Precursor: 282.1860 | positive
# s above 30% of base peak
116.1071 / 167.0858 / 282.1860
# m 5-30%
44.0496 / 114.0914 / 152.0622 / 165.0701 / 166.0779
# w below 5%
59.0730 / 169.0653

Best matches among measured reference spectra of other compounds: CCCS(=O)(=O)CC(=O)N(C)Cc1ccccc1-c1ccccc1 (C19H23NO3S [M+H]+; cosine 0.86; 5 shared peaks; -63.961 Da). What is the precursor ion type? [M+H]+. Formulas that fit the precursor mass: C11H25ClFN5 (+1.7 ppm), C19H23NO (+2.7 ppm), C9H24FN7S (-3.8 ppm), C9H21F2N7O (+4.1 ppm); 5 CHNOPSFCl formulas within 5 ppm. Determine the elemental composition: C19H23NO. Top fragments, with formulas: 167.0858 C13H11+; 165.0701 C13H9+; 116.1071 C6H14NO+. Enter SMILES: CN1CCC(OC(c2ccccc2)c2ccccc2)CC1. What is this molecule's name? diphenylpyraline. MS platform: Orbitrap ID-X. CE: NCE 20/45/60 merged.
